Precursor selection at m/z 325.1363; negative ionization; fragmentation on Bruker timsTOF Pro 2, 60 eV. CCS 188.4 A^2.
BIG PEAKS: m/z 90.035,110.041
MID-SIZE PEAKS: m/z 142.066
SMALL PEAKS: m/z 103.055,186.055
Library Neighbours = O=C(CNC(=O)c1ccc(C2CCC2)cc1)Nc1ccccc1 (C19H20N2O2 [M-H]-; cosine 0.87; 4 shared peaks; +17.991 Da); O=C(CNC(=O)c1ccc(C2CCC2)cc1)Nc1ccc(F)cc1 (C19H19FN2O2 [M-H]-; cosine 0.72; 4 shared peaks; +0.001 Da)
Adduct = [M-H]-
Formula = C19H19FN2O2
Fragments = 142.066 C10H8N-; 110.041 C6H5FN-; 90.035 C6H4N-
Name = 2-[(4-cyclobutylphenyl)formamido]-N-(3-fluorophenyl)acetamide
Smiles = O=C(CNC(=O)c1ccc(C2CCC2)cc1)Nc1cccc(F)c1
